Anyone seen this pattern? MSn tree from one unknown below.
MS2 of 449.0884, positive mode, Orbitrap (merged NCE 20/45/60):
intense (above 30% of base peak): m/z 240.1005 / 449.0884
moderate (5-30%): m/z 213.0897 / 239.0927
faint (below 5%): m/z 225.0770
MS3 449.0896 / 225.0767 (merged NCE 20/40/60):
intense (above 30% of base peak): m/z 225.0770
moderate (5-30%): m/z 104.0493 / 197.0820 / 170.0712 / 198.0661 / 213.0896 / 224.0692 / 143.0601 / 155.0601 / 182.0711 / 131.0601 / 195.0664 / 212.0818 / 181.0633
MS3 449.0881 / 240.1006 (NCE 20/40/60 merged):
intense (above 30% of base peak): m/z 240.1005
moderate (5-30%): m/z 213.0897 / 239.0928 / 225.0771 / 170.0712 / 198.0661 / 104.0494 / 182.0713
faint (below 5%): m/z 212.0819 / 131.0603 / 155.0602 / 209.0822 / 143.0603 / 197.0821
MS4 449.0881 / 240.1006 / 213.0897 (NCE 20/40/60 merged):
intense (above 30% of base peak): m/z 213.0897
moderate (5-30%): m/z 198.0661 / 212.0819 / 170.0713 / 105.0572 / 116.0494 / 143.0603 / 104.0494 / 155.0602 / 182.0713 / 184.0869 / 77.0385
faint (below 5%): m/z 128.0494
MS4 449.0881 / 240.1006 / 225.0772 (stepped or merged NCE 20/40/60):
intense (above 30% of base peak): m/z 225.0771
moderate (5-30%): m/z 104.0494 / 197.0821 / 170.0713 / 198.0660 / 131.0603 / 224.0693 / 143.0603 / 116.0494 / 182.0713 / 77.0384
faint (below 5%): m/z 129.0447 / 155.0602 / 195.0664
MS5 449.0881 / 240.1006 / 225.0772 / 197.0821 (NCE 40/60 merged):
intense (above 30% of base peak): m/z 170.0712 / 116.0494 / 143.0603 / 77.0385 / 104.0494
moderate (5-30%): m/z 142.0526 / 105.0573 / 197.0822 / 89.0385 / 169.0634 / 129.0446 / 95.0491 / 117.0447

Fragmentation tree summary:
C20H16F3N4O3S+, minus C8H7F3O2S gives C12H9N4O+
ADDUCT	[M+H]+
FORMULA	C20H15F3N4O3S
SMILES	COc1ccc2nc(-c3ccc(NS(=O)(=O)c4cccc(C(F)(F)F)c4)cc3)cn2n1
